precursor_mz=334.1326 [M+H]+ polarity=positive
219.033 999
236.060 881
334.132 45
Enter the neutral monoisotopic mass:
333.1244
What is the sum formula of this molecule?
C17H20ClN3O2
SMILES:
Cc1nn(-c2ccc(Cl)cc2)cc1C(=O)NC1(C)CCOCC1
Instrument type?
Bruker timsTOF Pro 2
Collision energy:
20 eV
